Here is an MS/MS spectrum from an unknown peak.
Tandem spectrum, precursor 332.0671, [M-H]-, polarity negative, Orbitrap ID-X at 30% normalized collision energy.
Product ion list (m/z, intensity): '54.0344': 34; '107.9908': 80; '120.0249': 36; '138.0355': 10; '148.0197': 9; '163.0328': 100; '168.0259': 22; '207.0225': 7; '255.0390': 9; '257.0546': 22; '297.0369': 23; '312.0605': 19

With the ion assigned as [M-H]-, the free molecule has mass 332.0671 + 1.0073 = 333.0744.
Candidates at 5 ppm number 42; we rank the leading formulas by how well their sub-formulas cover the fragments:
C16H13F2N3OS -1.1 ppm, 100%
C13H14F3N3O2S -4.5 ppm, 100%
C10H15N5O6S +0.2 ppm, 89%
C19H12FN3S +2.3 ppm, 89%
C11H13F6N3S +2.8 ppm, 89%
Coverage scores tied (C16H13F2N3OS, C13H14F3N3O2S); formula set to C16H13F2N3OS (-1.1 ppm, RDBE 11).
Observed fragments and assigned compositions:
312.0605 C16H11FN3OS-, loss of hydrogen fluoride (FH)
297.0369 C15H8FN3OS-, loss of CH4F
163.0328 C8H7N2S-, loss of C8H5F2NO
120.0249 C7H3FN-, loss of C9H9FN2OS
Annotated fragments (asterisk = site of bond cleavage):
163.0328 *c1cc(-c2cccs2)nn1C
What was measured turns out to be Cn1nc(-c2cccs2)cc1C(=O)NCc1ccc(F)cc1F, i.e. C16H13F2N3OS.
